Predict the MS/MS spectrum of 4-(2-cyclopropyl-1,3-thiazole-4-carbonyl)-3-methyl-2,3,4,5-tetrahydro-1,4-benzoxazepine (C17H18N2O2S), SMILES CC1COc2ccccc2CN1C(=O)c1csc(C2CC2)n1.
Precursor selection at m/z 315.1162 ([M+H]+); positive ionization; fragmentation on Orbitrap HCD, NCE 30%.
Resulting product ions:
151.0323	21
170.0269	9
209.0742	100
